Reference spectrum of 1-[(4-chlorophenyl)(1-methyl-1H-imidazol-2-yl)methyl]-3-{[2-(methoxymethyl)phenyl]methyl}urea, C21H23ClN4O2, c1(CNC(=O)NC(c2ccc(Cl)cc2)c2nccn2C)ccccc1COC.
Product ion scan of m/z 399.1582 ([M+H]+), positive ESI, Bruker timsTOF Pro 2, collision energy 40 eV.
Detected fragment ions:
+ (up to 5%):
105.070 120.081
++ (5 to 30%):
248.059
+++ (over 30%):
170.084 205.053
Collision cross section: 189.6
